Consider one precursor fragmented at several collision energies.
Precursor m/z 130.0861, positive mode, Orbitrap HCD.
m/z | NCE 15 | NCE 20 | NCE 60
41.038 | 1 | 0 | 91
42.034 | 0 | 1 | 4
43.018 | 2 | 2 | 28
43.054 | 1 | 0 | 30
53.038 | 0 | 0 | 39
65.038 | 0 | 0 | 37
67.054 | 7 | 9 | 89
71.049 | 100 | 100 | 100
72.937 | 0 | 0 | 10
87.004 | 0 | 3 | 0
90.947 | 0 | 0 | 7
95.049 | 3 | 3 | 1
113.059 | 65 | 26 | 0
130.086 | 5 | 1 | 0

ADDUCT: [M+H]+
FRAGMENTS: 113.059 C6H9O2+; 71.049 C4H7O+; 67.054 C5H7+; 65.038 C5H5+; 53.038 C4H5+; 43.054 C3H7+; 43.018 C2H3O+; 41.038 C3H5+
FORMULA: C6H11NO2
NAME: vigabatrin
SMILES: C=CC(N)CCC(=O)O
